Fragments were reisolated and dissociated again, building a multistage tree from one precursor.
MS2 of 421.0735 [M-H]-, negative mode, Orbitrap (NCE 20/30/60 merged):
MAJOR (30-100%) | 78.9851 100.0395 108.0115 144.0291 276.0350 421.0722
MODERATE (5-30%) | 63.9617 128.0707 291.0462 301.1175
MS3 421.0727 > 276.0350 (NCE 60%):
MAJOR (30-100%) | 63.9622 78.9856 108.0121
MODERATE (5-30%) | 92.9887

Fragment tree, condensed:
C15H21N2O8S2- -(C2H11NO4S)-> C13H10NO4S-
Assigned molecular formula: C15H22N2O8S2. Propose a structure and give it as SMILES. Cc1ccc(S(=O)(=O)NC(CCC(=O)O)C(=O)O)c(C)c1N(C)S(C)(=O)=O.
